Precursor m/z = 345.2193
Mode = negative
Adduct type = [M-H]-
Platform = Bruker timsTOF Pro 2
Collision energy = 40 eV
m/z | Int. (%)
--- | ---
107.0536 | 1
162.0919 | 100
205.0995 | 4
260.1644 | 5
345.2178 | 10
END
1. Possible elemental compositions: C13H30N8OS (+0.7 ppm), C20H30N2O3 (+2.7 ppm), C17H34N2O3S (-7.0 ppm), C17H32ClFN4 (-9.8 ppm); 20 CHNOPSFCl formulas within 10 ppm
2. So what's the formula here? C20H30N2O3
3. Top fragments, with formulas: 260.1644 C16H22NO2-, 205.0995 C11H13N2O2-, 162.0919 C10H12NO-
4. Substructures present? amide, benzene ring
5. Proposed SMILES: CC(C)NC(=O)c1ccc(C(=O)NCC2CCOC2C(C)(C)C)cc1
6. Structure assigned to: N1-{[(2S,3R)-2-tert-butyloxolan-3-yl]methyl}-N4-(propan-2-yl)benzene-1,4-dicarboxamide
